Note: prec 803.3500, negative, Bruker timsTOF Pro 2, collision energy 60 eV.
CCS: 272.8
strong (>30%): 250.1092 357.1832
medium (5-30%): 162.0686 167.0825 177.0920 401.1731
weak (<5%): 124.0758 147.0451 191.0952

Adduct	[2M-H]-
Neutral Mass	402.1791
Formula	C21H26N2O6
Fragments	401.1731 C21H25N2O6-, 357.1832 C20H25N2O4-, 250.1092 C13H16NO4-, 177.0920 C11H13O2-, 167.0825 C8H11N2O2-
Smiles	COc1cc2c(cc1OC)C(CC(=O)O)N(C(=O)CCc1c(C)noc1C)CC2
